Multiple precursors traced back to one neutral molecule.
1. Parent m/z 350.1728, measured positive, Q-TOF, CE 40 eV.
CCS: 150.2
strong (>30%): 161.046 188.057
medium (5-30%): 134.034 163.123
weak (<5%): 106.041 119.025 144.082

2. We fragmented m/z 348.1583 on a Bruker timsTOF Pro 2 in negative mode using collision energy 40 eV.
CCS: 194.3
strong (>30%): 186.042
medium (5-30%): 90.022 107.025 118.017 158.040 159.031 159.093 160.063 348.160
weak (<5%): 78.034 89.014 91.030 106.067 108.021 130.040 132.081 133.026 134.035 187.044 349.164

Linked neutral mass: 349.1655 from 350.1728 as [M+H]+; 349.1656 from 348.1583 as [M-H]-
FORMULA: C18H19N7O
FRAGMENTS: from the [M+H]+ precursor, 188.057 C8H6N5O+, 163.123 C10H15N2+, 134.034 C6H4N3O+
SMILES: O=C(Nc1ccc(-n2nccn2)nc1)N1CCC(c2cccnc2)CC1
